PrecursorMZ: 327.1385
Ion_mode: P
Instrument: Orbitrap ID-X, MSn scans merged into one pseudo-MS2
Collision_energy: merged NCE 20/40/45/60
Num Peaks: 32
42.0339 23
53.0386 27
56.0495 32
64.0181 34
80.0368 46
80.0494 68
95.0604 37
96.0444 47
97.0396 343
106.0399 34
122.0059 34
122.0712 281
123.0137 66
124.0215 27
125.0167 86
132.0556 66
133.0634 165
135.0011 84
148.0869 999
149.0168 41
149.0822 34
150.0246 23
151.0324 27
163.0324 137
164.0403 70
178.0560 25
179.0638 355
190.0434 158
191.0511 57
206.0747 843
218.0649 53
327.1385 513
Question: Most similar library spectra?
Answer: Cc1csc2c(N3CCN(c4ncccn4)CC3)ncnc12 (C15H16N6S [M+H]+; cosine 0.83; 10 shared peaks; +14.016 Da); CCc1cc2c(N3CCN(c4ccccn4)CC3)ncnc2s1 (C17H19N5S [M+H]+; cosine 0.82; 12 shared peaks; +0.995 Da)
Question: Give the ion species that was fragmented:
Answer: [M+H]+
Question: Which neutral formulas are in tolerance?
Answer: C8H19F5N6S (+0.1 ppm), C12H23FN2O5S (+0.2 ppm), C16H18N6S (-0.4 ppm), C12H20F6O3 (-1.3 ppm); 29 CHNOPSFCl formulas within 5 ppm
Question: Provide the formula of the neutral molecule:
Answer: C16H18N6S
Question: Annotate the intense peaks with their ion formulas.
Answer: 206.0747 C10H12N3S+, 190.0434 C9H8N3S+, 164.0403 C8H8N2S+, 163.0324 C8H7N2S+, 148.0869 C8H10N3+, 135.0011 C6H3N2S+, 133.0634 C7H7N3+, 122.0712 C6H8N3+
Question: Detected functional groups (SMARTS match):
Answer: piperazine; thiophene; pyrimidine
Question: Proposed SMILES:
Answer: CCc1nc(N2CCN(c3ncccn3)CC2)c2ccsc2n1
